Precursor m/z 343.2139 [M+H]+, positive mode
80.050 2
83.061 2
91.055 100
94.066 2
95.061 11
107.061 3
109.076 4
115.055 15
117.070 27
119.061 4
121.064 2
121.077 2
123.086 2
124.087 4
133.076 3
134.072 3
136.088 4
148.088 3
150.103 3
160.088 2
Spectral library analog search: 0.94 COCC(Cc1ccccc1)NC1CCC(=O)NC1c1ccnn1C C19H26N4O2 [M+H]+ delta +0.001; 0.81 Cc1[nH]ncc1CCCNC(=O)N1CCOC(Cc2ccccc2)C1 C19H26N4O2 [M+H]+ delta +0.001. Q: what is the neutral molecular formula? C19H26N4O2. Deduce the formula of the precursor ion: C19H27N4O2+. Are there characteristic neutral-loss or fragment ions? 91.055 = benzyl/tropylium. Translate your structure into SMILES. COCC(Cc1ccccc1)NC1CCC(=O)NC1c1cnn(C)c1. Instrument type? Bruker timsTOF Pro 2. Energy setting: 60 eV. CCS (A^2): 181.2.
